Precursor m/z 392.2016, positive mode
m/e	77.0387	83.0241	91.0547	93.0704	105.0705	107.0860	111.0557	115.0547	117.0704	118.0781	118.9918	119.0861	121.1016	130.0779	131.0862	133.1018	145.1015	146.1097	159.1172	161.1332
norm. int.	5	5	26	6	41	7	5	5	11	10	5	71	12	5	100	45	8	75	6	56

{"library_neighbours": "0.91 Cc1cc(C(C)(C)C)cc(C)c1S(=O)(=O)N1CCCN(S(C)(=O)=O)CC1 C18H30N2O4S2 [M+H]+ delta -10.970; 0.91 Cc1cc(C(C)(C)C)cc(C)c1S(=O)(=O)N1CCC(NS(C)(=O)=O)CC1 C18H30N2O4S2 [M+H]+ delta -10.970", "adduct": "[M+H]+", "candidate_formulas": "C18H23F2N7O (+2.8 ppm), C11H31FN7O3PS (+3.2 ppm), C20H29N3O3S (+3.5 ppm), C22H27F2NO3 (-4.0 ppm), C14H26FN7O5 (-9.3 ppm); 73 CHNOPSFCl formulas within 10 ppm", "formula": "C20H29N3O3S", "fragments": "161.1332 C12H17+, 146.1097 C11H14+, 145.1015 C11H13+, 107.0860 C8H11+, 105.0705 C8H9+", "groups": "sulfonamide, benzene ring, piperidine", "smiles": "CC(C)(C)c1cc(C)c(S(=O)(=O)N2CCCC(c3nc(C)no3)C2)c(C)c1", "name": "1-(4-tert-butyl-2,6-dimethylbenzenesulfonyl)-3-(3-methyl-1,2,4-oxadiazol-5-yl)piperidine", "instrument": "Bruker timsTOF Pro 2", "collision_energy": "60 eV", "ccs": "195.8"}
